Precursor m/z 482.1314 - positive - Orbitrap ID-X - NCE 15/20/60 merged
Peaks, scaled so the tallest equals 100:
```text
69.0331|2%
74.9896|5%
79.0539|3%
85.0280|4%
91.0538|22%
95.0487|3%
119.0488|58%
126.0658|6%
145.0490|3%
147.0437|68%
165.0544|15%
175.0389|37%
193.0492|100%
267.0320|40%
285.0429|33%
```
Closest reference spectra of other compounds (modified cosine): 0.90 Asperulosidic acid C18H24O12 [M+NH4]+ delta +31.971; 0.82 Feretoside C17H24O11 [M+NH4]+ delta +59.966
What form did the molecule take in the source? [M+NH4]+
MolecularFormula: C18H24O12S
Which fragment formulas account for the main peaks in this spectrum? 193.0492 C10H9O4+, 147.0437 C9H7O2+, 119.0488 C8H7O+
Chemical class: Lipids and lipid-like molecules > Prenol lipids
Pathway, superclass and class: Terpenoids; Monoterpenoids
Structure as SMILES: CSC(=O)OCC1=CC(O)C2C(C(=O)O)=COC(OC3OC(CO)C(O)C(O)C3O)C12
What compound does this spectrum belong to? paederosidic acid
